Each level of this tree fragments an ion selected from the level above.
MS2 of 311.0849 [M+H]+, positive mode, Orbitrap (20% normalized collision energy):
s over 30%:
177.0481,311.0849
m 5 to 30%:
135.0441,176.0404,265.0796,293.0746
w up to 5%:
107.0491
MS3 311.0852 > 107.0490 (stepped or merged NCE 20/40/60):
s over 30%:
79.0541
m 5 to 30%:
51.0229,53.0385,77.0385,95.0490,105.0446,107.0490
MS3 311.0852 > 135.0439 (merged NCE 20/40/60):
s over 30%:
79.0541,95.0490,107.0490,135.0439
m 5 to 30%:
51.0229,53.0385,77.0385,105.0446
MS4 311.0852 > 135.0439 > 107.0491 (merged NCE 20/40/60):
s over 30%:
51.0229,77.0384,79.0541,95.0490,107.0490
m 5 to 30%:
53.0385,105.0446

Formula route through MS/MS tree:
C17H15N2O2S+ -(C10H8N2OS)-> C7H7O+
C17H15N2O2S+ -(C9H8N2S)-> C8H7O2+ -(CO)-> C7H7O+
- Molecular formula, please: C17H14N2O2S
- Enter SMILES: Cc1nnc(SC(C(=O)O)c2ccccc2)c2ccccc12
